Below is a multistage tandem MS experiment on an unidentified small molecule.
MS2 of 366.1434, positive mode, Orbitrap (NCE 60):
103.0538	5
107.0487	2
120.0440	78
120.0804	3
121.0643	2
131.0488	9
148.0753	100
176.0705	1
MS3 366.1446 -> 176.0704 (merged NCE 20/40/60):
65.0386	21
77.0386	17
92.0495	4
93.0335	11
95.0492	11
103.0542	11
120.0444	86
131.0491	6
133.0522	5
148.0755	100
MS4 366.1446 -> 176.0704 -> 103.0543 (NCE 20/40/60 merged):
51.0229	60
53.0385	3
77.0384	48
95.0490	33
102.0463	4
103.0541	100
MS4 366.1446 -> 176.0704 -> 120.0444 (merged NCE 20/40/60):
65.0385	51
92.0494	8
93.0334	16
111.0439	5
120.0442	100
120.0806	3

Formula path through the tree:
C20H20N3O4+ -(C10H10N2O2)-> C10H10NO2+ -(C2H3NO2)-> C8H7+
C20H20N3O4+ -(C10H10N2O2)-> C10H10NO2+ -(C3H4O)-> C7H6NO+
Question: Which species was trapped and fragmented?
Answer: [M+H]+
Question: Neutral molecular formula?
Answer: C20H19N3O4
Question: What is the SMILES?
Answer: CCOc1ccccc1-c1noc(CN2C(=O)C(C)Oc3ccccc32)n1
Question: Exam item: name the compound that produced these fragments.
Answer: 4-{[3-(2-ETHOXYPHENYL)-1,2,4-OXADIAZOL-5-YL]METHYL}-2-METHYL-3,4-DIHYDRO-2H-1,4-BENZOXAZIN-3-ONE
